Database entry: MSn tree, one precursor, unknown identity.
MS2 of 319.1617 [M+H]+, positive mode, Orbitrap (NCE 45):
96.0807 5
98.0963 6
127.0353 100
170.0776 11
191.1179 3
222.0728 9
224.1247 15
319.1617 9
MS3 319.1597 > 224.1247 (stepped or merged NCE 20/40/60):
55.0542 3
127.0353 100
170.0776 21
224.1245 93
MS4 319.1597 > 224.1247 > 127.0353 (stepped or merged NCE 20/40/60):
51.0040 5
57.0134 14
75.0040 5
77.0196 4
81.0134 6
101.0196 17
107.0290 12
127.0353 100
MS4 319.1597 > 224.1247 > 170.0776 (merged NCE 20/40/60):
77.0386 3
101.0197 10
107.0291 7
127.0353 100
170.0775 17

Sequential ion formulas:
C18H21F2N2O+ -(C5H5NO)-> C13H16F2N+ -(C6H11N)-> C7H5F2+
C18H21F2N2O+ -(C5H5NO)-> C13H16F2N+ -(C4H6)-> C9H10F2N+
Question: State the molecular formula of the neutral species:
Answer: C18H20F2N2O
Question: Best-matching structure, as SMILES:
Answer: Fc1cccc(F)c1CN1CCCC(COc2ccncc2)C1
